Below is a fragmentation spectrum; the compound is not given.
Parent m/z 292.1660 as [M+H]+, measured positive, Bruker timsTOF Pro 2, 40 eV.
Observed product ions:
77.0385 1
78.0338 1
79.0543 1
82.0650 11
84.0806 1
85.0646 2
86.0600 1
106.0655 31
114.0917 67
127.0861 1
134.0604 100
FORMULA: C15H21N3O3
SMILES: COCC1(C(N)=O)CCCN1C(=O)Cc1cccnc1C
